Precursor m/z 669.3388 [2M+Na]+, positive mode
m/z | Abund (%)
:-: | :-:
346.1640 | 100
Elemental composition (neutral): C18H21N5O
Assign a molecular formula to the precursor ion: C36H42N10NaO2+
Note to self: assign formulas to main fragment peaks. 346.1640 C18H21N5NaO+
MS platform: Bruker timsTOF Pro 2
Which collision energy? stepped 20/40/60 eV
CCS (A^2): 262.3
